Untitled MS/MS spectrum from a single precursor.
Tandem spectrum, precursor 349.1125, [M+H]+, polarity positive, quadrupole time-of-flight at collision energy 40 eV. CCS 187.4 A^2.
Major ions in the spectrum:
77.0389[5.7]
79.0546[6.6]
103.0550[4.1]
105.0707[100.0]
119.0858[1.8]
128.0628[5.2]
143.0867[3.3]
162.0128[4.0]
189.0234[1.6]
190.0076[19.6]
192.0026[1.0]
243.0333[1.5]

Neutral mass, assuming [M+H]+: 349.1125 - 1.0073 = 348.1052 Da.
Accurate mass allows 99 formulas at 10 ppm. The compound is C19H16N4OS (+2.1 ppm, 14 rings plus double bonds).
Product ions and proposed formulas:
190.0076 C8H4N3OS+, loss of C11H13N
128.0628 C10H8+, loss of C9H9N4OS
105.0707 C8H9+, loss of C11H8N4OS
79.0546 C6H7+, loss of C13H10N4OS
77.0389 C6H5+, loss of C13H12N4OS; phenyl
Interpreted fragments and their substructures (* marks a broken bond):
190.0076 *C(=O)c1csc(-c2cnccn2)n1
105.0707 *Cc1ccc(C)cc1
79.0546 *c1ccc(*)cc1
77.0389 *c1ccc(*)cc1
Result: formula C19H16N4OS, SMILES C#CCN(Cc1ccc(C)cc1)C(=O)c1csc(-c2cnccn2)n1
